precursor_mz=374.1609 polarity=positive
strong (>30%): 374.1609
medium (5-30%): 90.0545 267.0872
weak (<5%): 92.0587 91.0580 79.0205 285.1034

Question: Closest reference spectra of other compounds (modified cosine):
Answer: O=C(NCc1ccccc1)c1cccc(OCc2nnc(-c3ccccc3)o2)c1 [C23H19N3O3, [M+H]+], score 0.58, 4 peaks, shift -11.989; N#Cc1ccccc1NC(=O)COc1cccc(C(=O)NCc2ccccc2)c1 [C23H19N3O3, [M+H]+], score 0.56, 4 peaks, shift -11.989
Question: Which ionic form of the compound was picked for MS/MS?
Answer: [M+H]+
Question: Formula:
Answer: C21H19N5O2
Question: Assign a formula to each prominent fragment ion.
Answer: 267.0872 C14H11N4O2+
Question: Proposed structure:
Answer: N(C(=O)c1cnc(Nc2nc3cc(C)ccc3o2)nc1C)c1ccccc1C
Question: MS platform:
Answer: Orbitrap ID-X
Question: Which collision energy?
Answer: NCE 20%
